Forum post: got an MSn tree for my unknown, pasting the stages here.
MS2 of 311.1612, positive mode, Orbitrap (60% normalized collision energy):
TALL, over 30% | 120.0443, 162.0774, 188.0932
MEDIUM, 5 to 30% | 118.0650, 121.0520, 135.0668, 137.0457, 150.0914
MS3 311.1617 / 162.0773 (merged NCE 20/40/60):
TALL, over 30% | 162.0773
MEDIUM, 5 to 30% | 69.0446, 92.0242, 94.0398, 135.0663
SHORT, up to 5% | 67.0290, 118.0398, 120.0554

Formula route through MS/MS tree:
C16H19N6O+, minus C9H11NO gives C7H8N5+
{"adduct": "[M+H]+", "formula": "C16H18N6O", "smiles": "COc1ccccc1N1CCN(c2ncc(C#N)c(N)n2)CC1"}
